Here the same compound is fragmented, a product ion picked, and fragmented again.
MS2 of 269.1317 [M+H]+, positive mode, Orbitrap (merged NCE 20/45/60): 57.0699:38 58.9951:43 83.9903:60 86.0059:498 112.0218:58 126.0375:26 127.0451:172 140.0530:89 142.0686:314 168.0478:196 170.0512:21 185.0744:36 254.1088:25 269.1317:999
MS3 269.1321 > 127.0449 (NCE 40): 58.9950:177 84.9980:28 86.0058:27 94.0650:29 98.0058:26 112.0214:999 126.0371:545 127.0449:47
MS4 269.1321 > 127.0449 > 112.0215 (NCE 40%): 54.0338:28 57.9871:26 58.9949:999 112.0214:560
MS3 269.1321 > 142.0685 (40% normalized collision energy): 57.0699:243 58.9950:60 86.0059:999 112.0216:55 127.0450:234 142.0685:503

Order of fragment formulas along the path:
C13H21N2O2S+ -(C7H12NO2)-> C6H9NS+ -(CH3)-> C5H6NS+
C13H21N2O2S+ -(C6H9NO2)-> C7H12NS+
formula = C13H20N2O2S
smiles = C1(CNC(=O)c2cnc(C(C)(C)C)s2)CCCO1
